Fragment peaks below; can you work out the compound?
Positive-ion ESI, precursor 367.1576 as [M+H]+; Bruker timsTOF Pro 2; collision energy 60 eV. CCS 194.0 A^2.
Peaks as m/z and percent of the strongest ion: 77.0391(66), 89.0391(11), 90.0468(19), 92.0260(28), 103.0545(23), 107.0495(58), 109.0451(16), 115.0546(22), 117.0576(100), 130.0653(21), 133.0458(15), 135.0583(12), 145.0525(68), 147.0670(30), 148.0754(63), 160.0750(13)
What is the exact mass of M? 366.1492. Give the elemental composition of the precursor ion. C20H20FN4O2+. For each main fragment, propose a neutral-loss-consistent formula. 147.0670 C7H7N4+; 107.0495 C7H7O+; 77.0391 C6H5+. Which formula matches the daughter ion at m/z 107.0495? C7H7O+. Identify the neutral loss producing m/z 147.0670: C13H13FO2. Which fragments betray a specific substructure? 109.0451 = fluorobenzyl, 77.0391 = phenyl. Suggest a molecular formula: C20H19FN4O2. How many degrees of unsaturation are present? 13. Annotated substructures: amide; methoxy; benzene ring; aryl fluoride. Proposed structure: C1(NC(=O)c2nnn(-c3cccc(OC)c3)c2C)CC1c1cccc(F)c1.
